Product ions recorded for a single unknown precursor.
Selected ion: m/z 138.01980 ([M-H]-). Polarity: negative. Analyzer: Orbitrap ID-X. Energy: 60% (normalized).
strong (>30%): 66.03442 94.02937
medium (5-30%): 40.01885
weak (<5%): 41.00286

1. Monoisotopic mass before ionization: 139.0269
2. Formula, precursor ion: C6H4NO3-
3. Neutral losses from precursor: CO2 (carbon dioxide) to 94.02937
4. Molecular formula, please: C6H5NO3
5. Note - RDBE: 5
6. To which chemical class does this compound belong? Organoheterocyclic compounds > Pyridines and derivatives > Pyridinecarboxylic acids and derivatives
7. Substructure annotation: carboxylic acid; pyridine
8. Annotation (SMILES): n1cccc(O)c1C(=O)O
9. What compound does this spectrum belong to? 3-HYDROXYPICOLINIC ACID
